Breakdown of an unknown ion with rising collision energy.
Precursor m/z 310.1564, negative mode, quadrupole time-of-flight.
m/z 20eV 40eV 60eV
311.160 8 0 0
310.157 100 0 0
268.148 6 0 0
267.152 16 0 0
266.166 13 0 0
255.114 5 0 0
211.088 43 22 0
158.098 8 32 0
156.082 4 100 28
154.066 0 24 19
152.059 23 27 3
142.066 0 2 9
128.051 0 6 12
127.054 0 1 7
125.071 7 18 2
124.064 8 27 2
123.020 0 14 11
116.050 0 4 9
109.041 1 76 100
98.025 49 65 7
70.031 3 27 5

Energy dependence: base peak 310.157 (C18H20N3O2-) at low CE -> 109.041 (C5H5N2O-) at high CE.
- So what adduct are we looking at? [M-H]-
- Write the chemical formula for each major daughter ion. 266.166 C17H20N3-; 158.098 C11H12N-; 156.082 C11H10N-; 154.066 C11H8N-; 152.059 C7H8N2O2-; 128.051 C9H6N-; 125.071 C6H9N2O-; 124.064 C6H8N2O-
- Elemental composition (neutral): C18H21N3O2
- Name: N-(3-ethyl-5-methyl-1,2-oxazol-4-yl)-2',3'-dihydro-1'H-spiro[cyclopropane-1,4'-isoquinoline]-2'-carboxamide
- Enter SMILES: CCc1noc(C)c1NC(=O)N1Cc2ccccc2C2(CC2)C1
